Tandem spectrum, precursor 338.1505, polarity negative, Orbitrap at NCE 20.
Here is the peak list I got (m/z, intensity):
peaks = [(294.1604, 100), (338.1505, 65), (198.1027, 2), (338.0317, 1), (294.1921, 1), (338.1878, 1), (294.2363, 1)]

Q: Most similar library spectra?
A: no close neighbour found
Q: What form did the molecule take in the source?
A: [M-H]-
Q: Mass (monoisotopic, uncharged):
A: 339.1583
Q: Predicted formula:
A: C19H21N3O3
Q: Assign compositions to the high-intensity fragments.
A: 294.1604 C18H20N3O-
Q: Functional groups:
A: carboxylic acid; amide; benzene ring; pyridine
Q: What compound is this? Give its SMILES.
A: O=C(O)c1cccc(NCc2cccc(NC(=O)C3CCCC3)c2)n1
